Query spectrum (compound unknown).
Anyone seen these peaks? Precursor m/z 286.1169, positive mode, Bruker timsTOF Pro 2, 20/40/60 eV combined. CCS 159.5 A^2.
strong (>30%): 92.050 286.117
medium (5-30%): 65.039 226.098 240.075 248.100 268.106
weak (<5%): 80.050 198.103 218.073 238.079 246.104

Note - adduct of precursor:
[M+H]+
Annotated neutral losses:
H2O (water) to 268.106
MolecularFormula:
C13H14F3N3O
Rings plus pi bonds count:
7
Substructure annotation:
alcohol; pyridine; pyrazole; trifluoromethyl
Best-matching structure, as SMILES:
OCCCc1cn(Cc2ccccn2)nc1C(F)(F)F
Proposed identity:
3-{1-[(pyridin-2-yl)methyl]-3-(trifluoromethyl)-1H-pyrazol-4-yl}propan-1-ol
